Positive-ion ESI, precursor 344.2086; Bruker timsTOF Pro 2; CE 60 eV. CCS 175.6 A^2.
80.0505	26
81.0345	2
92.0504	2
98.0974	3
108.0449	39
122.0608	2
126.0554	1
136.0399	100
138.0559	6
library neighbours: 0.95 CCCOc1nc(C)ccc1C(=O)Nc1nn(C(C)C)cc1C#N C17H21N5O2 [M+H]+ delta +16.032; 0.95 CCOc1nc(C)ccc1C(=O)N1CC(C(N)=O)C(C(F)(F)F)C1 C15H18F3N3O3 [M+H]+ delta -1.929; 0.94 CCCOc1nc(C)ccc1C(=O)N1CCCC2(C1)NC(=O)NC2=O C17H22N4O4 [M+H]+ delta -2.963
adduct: [M+H]+
formula: C18H25N5O2
fragments: 136.0399 C7H6NO2+, 108.0449 C6H6NO+, 80.0505 C5H6N+
groups: amide, pyridine, piperidine
smiles: C1CC(Cn2ccnn2)CN(C(=O)c2ccc(C)nc2OCCC)C1
